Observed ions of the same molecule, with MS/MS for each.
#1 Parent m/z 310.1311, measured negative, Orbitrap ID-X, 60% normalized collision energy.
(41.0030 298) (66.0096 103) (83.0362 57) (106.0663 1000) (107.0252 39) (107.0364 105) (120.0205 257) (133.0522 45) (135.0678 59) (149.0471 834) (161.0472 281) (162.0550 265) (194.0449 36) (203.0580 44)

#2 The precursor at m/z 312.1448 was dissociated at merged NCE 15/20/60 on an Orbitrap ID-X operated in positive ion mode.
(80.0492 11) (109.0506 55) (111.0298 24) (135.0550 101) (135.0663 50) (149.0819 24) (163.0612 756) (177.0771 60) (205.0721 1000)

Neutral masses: 311.1384 from 310.1311 as [M-H]-, 311.1375 from 312.1448 as [M+H]+.
Formula: C16H17N5O2
Fragments: from the [M-H]- precursor, 161.0472 C7H5N4O-, 149.0471 C6H5N4O-, 120.0205 C5H2N3O-, 106.0663 C7H8N-, 41.0030 C2HO-
Smiles: Cc1ccc(NC(=O)CCc2c(C)nc3nc[nH]n3c2=O)cc1
